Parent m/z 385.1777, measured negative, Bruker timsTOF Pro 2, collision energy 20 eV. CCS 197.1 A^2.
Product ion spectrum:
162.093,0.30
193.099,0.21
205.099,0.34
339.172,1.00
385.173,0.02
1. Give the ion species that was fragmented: [M+HCOO]-
2. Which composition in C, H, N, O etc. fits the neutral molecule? C20H24N2O3
3. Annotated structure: CC(NC(=O)NC(CO)Cc1ccccc1)C1COc2ccccc21
